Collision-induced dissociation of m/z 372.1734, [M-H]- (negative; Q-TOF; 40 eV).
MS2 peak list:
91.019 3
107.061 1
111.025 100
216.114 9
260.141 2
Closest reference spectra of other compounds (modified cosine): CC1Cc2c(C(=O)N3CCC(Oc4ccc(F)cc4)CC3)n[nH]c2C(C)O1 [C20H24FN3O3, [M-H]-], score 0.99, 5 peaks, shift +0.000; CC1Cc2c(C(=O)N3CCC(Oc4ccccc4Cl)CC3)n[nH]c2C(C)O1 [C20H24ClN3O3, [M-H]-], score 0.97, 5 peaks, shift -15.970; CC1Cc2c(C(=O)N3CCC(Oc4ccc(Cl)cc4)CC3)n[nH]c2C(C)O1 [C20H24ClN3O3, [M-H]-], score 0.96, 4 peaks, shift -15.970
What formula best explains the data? C20H24FN3O3
Annotation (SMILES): CC1Cc2c(C(=O)N3CCC(Oc4cccc(F)c4)CC3)n[nH]c2C(C)O1
